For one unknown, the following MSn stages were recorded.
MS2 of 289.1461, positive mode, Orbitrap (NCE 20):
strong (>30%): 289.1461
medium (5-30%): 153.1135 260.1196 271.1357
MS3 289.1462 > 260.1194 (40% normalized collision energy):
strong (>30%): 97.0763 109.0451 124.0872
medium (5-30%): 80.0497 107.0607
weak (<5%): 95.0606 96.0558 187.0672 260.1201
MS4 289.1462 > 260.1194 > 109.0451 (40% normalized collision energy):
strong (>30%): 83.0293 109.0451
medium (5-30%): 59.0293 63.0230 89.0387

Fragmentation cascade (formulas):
C15H18FN4O+ -(CH3N)-> C14H15FN3O+ -(C7H9N3O)-> C7H6F+
{"adduct": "[M+H]+", "formula": "C15H17FN4O", "smiles": "O=C(Cc1cccc(F)c1)Nc1cn[nH]c1C1CCNC1"}
